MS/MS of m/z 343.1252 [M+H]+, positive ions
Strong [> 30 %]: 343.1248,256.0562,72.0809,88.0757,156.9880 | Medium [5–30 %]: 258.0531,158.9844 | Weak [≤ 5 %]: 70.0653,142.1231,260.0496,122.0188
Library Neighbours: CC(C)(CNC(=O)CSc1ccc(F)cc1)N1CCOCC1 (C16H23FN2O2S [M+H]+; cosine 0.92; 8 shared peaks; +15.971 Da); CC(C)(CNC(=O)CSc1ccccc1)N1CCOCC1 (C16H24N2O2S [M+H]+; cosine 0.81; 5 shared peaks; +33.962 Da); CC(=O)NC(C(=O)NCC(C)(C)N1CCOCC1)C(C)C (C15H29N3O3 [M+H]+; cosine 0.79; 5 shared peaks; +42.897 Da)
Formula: C16H23ClN2O2S
Rdbe: 6
Groups: amide, tertiary amine, thioether, benzene ring, morpholine, aryl chloride
Smiles: CC(C)(CNC(=O)CSc1ccc(Cl)cc1)N1CCOCC1
Instrument: Bruker timsTOF Pro 2
Collision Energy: stepped 20/40/60 eV
Ccs: 175.2
